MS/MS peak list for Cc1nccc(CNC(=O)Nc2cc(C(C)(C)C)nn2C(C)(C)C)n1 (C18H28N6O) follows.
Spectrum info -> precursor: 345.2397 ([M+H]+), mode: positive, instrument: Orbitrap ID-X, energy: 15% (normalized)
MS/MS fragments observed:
dominant [over 30%]	166.0975	222.1602
intermediate [5 to 30%]	124.0868
minor [up to 5%]	196.1809	345.2394
